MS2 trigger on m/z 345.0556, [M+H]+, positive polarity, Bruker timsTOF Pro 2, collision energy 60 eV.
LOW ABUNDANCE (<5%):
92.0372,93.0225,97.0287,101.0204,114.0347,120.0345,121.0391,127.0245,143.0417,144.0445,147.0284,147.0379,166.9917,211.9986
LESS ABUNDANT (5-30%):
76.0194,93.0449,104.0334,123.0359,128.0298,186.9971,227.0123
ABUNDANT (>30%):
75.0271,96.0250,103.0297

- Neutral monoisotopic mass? 344.0476
- To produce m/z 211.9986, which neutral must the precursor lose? C5H11NOS
- Which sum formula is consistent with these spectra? C11H15F3N2O3S2
- Which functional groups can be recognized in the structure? alcohol, sulfonamide, thioether, pyridine, trifluoromethyl
- Connectivity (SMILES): CSC(CO)C(C)NS(=O)(=O)c1cccnc1C(F)(F)F
